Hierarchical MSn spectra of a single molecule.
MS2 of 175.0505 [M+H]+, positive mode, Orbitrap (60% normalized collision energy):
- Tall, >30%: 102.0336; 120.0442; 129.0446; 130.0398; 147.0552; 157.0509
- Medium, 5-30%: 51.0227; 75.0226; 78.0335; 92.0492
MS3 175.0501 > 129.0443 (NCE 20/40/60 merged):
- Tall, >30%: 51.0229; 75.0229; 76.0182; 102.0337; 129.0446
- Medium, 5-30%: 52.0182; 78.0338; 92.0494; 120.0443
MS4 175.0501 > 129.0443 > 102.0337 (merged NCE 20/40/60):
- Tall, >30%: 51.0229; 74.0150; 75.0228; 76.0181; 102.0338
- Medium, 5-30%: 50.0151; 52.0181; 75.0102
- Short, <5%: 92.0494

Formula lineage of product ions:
C9H7N2O2+ -(CH2O2)-> C8H5N2+ -(CHN)-> C7H4N+
Q: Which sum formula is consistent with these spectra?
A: C9H6N2O2
Q: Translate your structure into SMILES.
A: c1cc(C(=O)O)c2nccnc2c1
Q: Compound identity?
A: quinoxaline-5-carboxylic acid
